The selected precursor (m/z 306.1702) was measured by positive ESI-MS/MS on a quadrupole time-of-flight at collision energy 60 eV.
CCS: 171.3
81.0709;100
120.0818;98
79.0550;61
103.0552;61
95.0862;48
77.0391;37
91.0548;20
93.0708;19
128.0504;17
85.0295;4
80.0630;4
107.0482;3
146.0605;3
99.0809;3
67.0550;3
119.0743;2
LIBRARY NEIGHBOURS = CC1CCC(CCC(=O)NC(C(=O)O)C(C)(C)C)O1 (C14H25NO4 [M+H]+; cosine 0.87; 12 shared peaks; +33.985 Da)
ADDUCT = [M+H]+
NEUTRAL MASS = 305.1627
FORMULA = C17H23NO4
SMILES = C(=O)(O)C(Cc1ccccc1)NC(=O)CCC1CCC(C)O1
